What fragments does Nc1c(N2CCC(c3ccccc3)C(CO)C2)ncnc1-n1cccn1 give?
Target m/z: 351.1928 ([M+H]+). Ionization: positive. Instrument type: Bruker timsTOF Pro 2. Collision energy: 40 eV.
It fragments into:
115.0546: 16.1 C9H7+
117.0703: 100.0 C9H9+
162.0779: 13.3 C7H8N5+
172.0625: 17.9 C8H6N5+
176.0912: 13.6
187.0736: 14.6 C8H7N6+
189.0885: 28.7 C8H9N6+
200.0851: 12.5
203.1047: 16.6 C9H11N6+
229.1204: 25.7 C11H13N6+
333.1815: 18.5 C19H21N6+
351.1929: 26.3 C19H23N6O+
CCS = 183.3
